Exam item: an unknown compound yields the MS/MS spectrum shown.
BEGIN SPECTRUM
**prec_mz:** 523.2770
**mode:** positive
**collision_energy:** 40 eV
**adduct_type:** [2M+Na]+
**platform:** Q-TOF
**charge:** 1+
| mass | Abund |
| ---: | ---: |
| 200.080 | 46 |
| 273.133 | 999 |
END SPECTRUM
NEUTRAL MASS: 250.1430
PRECURSOR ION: C24H36N8NaO4+
FRAGMENTS: 273.133 C12H18N4NaO2+; 200.080 C9H11N3NaO+
FORMULA: C12H18N4O2
RDBE: 6
GROUPS: amide; pyrazole
SMILES: CCNC(=O)C1(NC(=O)c2cc[nH]n2)CCCC1
